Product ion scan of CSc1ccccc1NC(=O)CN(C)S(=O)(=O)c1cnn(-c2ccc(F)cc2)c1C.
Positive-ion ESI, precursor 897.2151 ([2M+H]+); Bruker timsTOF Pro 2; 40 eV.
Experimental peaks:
177.082 9 C10H10FN2+
193.077 4
282.071 100 C12H13FN3O2S+
